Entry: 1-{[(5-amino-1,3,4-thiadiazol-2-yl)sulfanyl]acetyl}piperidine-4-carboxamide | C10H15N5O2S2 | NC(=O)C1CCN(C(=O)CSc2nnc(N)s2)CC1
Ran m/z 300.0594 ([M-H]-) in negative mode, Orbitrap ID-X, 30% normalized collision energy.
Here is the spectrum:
DOMINANT, above 30% of base peak: 57.975
INTERMEDIATE, 5-30%: 66.009 / 97.981 / 130.961 / 300.058
MINOR, below 5%: 41.014 / 171.964 / 201.069
